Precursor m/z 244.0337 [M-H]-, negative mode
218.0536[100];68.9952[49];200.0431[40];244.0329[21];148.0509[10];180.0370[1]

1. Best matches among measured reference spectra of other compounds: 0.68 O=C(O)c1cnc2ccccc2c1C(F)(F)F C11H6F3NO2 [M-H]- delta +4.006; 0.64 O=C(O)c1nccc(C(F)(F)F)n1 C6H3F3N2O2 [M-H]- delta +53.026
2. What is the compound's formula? C9H6F3N3O2
3. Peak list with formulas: 68.9952 CF3-
4. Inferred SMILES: n1c(C(F)(F)F)n(C)c2c(C(=O)O)cncc12
5. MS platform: Orbitrap ID-X
6. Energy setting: 15% (normalized)
